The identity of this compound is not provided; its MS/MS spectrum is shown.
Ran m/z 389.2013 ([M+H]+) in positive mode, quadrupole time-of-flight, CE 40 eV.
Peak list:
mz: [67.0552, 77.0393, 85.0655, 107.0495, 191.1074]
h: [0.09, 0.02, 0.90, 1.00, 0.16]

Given [M+H]+, one obtains M = 389.2013 - 1.0073 = 388.1940 Da.
formula_candidates=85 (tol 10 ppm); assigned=C20H28N4O2S; error=+1.9 ppm; rdbe=9
Sub-formulas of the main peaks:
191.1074 C12H15O2+, loss of C8H14N4S
107.0495 C7H7O+, loss of C13H22N4OS; hydroxybenzyl
85.0655 C5H9O+, loss of C15H20N4OS
67.0552 C5H7+, loss of C15H22N4O2S
Q: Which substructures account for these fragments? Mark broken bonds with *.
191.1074 *Cc1ccc(OCC2CCCO2)cc1
85.0655 *CC1CCCO1
Formula C20H28N4O2S - structure CCc1nsc(N2CCN(Cc3ccc(OCC4CCCO4)cc3)CC2)n1.
